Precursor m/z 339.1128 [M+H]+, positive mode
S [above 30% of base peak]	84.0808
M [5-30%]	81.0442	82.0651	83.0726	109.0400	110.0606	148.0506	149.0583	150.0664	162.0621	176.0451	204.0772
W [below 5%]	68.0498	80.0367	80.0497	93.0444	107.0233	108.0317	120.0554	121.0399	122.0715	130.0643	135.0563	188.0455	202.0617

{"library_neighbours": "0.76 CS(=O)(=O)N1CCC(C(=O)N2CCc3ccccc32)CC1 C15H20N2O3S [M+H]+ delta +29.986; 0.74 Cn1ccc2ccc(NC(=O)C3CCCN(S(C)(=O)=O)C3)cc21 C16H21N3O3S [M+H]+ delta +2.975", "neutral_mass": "338.1049", "formula": "C14H18N4O4S", "precursor_ion": "C14H19N4O4S+", "smiles": "Cc1noc2ncc(NC(=O)C3CCCN(S(C)(=O)=O)C3)cc12", "instrument": "Bruker timsTOF Pro 2", "collision_energy": "60 eV", "ccs": "175.6"}
